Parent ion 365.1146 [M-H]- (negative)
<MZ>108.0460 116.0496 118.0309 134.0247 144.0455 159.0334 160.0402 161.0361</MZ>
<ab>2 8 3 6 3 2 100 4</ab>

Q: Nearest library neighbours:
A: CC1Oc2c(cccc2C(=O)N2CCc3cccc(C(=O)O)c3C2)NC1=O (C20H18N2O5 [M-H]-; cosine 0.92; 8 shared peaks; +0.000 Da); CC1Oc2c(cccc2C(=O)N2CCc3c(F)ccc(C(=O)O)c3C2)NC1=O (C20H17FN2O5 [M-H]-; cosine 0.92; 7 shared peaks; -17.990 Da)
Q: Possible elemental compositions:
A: C20H18N2O5 (+0.8 ppm), C10H24FN2O9P (+4.2 ppm), C12H25ClF2N2O4S (+7.4 ppm); 120 CHNOPSFCl formulas within 10 ppm
Q: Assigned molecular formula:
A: C20H18N2O5
Q: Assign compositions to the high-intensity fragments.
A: 161.0361 C8H5N2O2-; 160.0402 C9H6NO2-; 134.0247 C7H4NO2-; 118.0309 C7H4NO-; 116.0496 C8H6N-
Q: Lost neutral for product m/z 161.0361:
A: C12H12O3
Q: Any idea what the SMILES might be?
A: CC1Oc2c(cccc2C(=O)N2CCc3c(cccc3C(=O)O)C2)NC1=O
Q: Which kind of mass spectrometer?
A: Bruker timsTOF Pro 2
Q: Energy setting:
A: 60 eV
Q: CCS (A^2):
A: 200.1
